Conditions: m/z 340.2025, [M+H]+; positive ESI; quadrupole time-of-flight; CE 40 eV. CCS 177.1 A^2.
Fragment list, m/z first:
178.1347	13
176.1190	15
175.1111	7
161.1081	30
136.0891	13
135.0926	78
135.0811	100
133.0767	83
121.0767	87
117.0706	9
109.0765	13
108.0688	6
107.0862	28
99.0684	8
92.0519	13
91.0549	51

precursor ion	C20H26N3O2+
formula	C20H25N3O2
smiles	c1(C)cccc(OC(C)C(=O)N2CCN(c3cccc(C)n3)CC2)c1
